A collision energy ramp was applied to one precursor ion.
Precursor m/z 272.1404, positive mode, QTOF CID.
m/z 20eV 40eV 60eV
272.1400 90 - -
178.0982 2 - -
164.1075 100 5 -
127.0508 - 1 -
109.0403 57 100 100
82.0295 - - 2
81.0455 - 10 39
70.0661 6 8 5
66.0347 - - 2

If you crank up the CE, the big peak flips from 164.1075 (C10H14NO+) to 109.0403 (C5H5N2O+).
Adduct: [M+H]+
Formula: C15H17N3O2
Smiles: Cc1nc(C(=O)N2CCC(Oc3ccccc3)C2)c[nH]1
